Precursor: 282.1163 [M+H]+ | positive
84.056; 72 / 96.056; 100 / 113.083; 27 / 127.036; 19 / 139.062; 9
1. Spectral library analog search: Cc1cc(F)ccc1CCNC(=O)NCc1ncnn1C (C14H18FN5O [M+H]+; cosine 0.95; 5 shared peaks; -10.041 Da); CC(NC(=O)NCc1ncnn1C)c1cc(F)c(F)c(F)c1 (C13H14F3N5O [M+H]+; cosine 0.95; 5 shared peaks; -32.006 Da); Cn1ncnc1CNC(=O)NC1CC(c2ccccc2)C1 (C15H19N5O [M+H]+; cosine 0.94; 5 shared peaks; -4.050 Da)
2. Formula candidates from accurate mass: C12H13F2N5O (+0.7 ppm), C14H17ClFN3 (-1.7 ppm), C11H20FNO4S (-2.4 ppm), C9H20ClN5OS (+4.7 ppm), C10H18F2N3O2P (-5.1 ppm); 19 CHNOPSFCl formulas within 10 ppm
3. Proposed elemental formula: C12H13F2N5O
4. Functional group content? urea, benzene ring, aryl fluoride
5. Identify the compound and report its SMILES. n1cnn(C)c1CNC(=O)NCc1cc(F)cc(F)c1
6. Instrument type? Bruker timsTOF Pro 2
7. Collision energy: 40 eV
8. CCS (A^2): 163.9
